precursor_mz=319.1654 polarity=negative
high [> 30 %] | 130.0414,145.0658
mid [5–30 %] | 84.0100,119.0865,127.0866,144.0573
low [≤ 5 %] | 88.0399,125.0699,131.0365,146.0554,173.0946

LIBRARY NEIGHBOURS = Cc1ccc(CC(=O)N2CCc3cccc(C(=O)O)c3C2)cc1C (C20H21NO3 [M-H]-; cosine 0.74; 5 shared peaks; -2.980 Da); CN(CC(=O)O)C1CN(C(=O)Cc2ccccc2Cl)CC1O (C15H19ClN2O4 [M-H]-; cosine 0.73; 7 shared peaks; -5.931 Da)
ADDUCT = [M-H]-
FORMULA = C17H24N2O4
GROUPS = carboxylic acid, amide, alcohol, tertiary amine, benzene ring, pyrrolidine
SMILES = C(=O)(O)CN(C)C1CN(C(=O)Cc2cc(C)ccc2C)CC1O
NAME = 2-{[(4R)-1-[2-(2,5-dimethylphenyl)acetyl]-4-hydroxypyrrolidin-3-yl](methyl)amino}acetic acid
INSTRUMENT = Bruker timsTOF Pro 2
COLLISION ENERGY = 60 eV
CCS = 186.2
